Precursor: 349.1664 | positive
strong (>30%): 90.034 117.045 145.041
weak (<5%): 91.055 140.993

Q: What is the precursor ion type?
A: [M+H]+
Q: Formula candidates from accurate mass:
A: C20H20N4O2 (+1.4 ppm), C12H24N6O4S (+3.3 ppm), C18H25N2O3P (-3.3 ppm), C12H25ClN8S (-5.8 ppm), C12H21FN6O5 (+9.7 ppm); 62 CHNOPSFCl formulas within 10 ppm
Q: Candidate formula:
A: C20H20N4O2
Q: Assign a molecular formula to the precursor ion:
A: C20H21N4O2+
Q: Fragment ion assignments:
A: 145.041 C8H5N2O+; 117.045 C7H5N2+
Q: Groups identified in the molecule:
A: amide, lactam, benzene ring, pyrazole
Q: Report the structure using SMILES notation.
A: CN(C(=O)c1cccc2cn[nH]c12)C1CCN(Cc2ccccc2)C1=O
Q: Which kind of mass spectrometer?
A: Bruker timsTOF Pro 2
Q: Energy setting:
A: 60 eV
Q: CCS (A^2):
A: 184.4
